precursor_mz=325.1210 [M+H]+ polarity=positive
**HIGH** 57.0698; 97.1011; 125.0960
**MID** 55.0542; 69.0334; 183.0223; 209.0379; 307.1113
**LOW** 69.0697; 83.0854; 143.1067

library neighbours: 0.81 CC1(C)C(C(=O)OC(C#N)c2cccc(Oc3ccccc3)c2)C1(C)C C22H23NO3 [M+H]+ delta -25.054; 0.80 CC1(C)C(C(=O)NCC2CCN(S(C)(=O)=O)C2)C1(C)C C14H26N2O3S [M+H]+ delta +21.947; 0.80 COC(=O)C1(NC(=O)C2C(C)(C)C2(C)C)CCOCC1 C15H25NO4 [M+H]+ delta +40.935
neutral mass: 324.1144
formula: C15H20N2O4S
precursor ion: C15H21N2O4S+
diagnostic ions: 57.0698 = butyl cation
rdbe: 7
groups: carboxylic acid; nitrile; sulfonamide; benzene ring
smiles: CC(C)(C)CC(CC(=O)O)NS(=O)(=O)c1ccccc1C#N
instrument: Orbitrap ID-X
collision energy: 30% (normalized)
